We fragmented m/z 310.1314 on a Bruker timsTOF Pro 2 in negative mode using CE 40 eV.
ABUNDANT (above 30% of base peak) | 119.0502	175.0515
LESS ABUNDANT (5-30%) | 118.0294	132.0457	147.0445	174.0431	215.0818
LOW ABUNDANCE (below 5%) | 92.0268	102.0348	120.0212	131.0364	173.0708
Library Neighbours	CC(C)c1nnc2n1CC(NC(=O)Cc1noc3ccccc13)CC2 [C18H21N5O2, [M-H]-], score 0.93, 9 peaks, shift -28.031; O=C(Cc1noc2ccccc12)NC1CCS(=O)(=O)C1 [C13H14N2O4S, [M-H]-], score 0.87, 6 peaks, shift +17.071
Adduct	[M-H]-
Neutral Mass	311.1382
Candidate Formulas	C16H17N5O2 (+1.5 ppm), C13H23F2NO3S (+6.4 ppm), C13H21N5O2S (-9.4 ppm); 27 CHNOPSFCl formulas within 10 ppm
Formula	C16H17N5O2
Rdbe	11
Smiles	Cc1nnc2n1CC(NC(=O)Cc1noc3ccccc13)CC2
Name	2-(1,2-benzoxazol-3-yl)-N-{3-methyl-5H,6H,7H,8H-[1,2,4]triazolo[4,3-a]pyridin-6-yl}acetamide
